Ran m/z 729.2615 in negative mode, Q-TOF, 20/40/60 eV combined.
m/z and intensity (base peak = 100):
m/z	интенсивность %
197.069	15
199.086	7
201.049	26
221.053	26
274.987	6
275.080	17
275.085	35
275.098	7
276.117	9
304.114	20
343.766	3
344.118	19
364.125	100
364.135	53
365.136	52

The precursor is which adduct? [2M-H]-
Monoisotopic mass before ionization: 365.1351
What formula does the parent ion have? C36H35F6N6O4-
Formula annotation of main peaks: 275.080 C15H10F3N2-
Give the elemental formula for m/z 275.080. C15H10F3N2-
What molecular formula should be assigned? C18H18F3N3O2
Double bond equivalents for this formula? 10
Substructure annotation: amide, secondary amine, benzene ring, pyrrolidine, trifluoromethyl
What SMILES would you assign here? c1cc(NC(=O)CNC(=O)C2CNCC2C(F)(F)F)c2ccccc2c1
